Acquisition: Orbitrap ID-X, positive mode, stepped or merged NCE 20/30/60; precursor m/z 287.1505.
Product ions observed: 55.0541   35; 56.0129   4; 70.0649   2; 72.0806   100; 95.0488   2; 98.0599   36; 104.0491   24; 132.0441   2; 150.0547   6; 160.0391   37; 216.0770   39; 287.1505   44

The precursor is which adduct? [M+H]+. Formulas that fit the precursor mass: C15H18N4O2 (+0.9 ppm), C8H18N10S (-1.5 ppm), C11H23FO7 (+1.5 ppm); 11 CHNOPSFCl formulas within 5 ppm. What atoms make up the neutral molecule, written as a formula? C15H18N4O2. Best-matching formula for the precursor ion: C15H19N4O2+. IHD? 9. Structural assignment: Cc1noc(-c2ccc(C)c(NC(=O)N3CCCC3)c2)n1.
